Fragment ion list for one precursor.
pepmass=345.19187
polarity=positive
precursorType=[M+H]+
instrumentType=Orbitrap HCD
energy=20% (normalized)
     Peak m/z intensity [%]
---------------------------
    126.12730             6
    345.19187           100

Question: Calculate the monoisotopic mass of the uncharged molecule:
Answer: 344.1848
Question: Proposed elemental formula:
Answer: C18H24N4O3
Question: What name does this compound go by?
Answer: N-[2-(1-methylpiperidin-4-yl)ethyl]-2,5-dioxo-2,3,4,5-tetrahydro-1H-1,4-benzodiazepine-8-carboxamide
Question: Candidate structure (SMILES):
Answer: CN1CCC(CCNC(=O)c2ccc3c(c2)NC(=O)CNC3=O)CC1
